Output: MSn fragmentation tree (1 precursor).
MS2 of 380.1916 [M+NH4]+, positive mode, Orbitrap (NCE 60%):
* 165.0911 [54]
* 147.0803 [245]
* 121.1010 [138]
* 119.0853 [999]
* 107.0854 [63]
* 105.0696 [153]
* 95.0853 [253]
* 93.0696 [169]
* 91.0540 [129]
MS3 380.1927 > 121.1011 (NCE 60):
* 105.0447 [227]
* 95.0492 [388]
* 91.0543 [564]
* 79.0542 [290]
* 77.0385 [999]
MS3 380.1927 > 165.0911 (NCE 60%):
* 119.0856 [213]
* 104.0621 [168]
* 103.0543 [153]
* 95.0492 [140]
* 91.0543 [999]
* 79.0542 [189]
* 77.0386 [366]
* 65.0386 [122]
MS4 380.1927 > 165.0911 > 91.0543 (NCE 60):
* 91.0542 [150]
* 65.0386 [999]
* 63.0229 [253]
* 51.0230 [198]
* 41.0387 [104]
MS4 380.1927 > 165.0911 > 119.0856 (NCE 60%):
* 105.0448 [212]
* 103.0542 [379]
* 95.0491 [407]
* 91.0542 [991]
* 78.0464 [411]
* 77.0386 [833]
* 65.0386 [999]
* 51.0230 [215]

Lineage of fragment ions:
C16H30NO9+ -(C7H17NO9)-> C9H13+
C16H30NO9+ -(C6H17NO7)-> C10H13O2+ -(C3H6O2)-> C7H7+
C16H30NO9+ -(C6H17NO7)-> C10H13O2+ -(CH2O2)-> C9H11+
formula: C16H26O9
smiles: C1(C(CO)C(=O)O)CCC(C)=C1COC1OC(CO)C(O)C(O)C1O
